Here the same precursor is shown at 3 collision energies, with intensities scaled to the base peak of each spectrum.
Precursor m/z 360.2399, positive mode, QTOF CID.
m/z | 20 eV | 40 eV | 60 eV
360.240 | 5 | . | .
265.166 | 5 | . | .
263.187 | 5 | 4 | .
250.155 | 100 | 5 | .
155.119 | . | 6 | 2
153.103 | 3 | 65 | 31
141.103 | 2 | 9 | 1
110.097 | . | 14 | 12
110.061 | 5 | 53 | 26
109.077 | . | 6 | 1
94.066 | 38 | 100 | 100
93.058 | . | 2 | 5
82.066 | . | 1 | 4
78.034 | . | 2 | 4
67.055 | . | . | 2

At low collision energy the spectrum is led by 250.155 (C13H20N3O2+); at high energy, 94.066 (C6H8N+) takes over.
Q: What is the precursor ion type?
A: [M+H]+
Q: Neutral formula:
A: C19H29N5O2
Q: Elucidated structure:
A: Cc1nc(CN2CCC(CNC(=O)NCc3ccn(C)c3)CC2)oc1C
